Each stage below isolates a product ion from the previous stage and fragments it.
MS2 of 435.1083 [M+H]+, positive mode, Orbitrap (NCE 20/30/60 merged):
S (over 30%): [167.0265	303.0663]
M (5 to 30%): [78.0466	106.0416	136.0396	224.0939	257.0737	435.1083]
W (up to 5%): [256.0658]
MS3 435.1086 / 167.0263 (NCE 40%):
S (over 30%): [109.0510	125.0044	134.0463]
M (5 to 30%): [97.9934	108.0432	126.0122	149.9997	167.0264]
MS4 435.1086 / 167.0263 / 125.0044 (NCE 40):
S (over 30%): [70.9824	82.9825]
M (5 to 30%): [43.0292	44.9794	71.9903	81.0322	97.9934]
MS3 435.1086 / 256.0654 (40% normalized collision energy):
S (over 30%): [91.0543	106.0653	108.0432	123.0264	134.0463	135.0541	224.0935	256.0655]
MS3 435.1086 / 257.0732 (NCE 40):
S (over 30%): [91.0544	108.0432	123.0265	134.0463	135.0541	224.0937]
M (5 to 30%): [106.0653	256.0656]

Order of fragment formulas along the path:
C17H19N6O6S+, minus C5H9NO6 gives C12H10N5S+
Formula	C17H18N6O6S
Smiles	c12ncn(C3OC(CO)C(O)C3O)c1nc(N)nc2SCc1ccc([N+](=O)[O-])cc1
Name	NBTGR
